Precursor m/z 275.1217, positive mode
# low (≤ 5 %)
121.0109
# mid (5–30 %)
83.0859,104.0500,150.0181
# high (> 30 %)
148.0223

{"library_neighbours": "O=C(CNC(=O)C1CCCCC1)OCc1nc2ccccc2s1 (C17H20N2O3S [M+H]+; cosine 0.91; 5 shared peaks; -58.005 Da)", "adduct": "[M+H]+", "formula": "C15H18N2OS", "smiles": "N#Cc1cccc(SCC(=O)NC2CCCCC2)c1", "instrument": "Bruker timsTOF Pro 2", "collision_energy": "40 eV", "ccs": "168.3"}
